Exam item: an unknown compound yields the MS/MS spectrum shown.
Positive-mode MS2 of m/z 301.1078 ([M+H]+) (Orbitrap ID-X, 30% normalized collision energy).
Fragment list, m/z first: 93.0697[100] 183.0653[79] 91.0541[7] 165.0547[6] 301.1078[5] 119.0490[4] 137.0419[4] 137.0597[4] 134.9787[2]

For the [M+H]+ case the neutral comes to 301.1078 - 1.0073 = 300.1005 Da.
Filtering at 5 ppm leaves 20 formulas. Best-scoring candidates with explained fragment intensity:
C10H16N6O3S +0.2 ppm, 99%
C14H17FO6 -1.3 ppm, 97%
C8H18FN4O5P +2.1 ppm, 90%
C17H16O5 +2.5 ppm, 97%
C15H18F2O2S +3.2 ppm, 99%
Candidate C17H16O5 preferred (+2.5 ppm, RDBE 10); candidates such as C10H16N6O3S achieve the same coverage only with more heteroatom kinds.
Assigned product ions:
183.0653 C9H11O4+, loss of C8H6O
165.0547 C9H9O3+, loss of C8H8O2
119.0490 C8H7O+, loss of C9H10O4
93.0697 C7H9+, loss of C10H8O5
91.0541 C7H7+, loss of C10H10O5
Matched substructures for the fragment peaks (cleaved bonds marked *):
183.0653 *OC(=O)C1C2CC3OC(=O)C1C3C2
165.0547 *C(=O)C1C2CC3OC(=O)C1C3C2
119.0490 *CC(=O)c1ccccc1
Conclusion: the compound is O=C(COC(=O)C1C2CC3OC(=O)C1C3C2)c1ccccc1, formula C17H16O5.
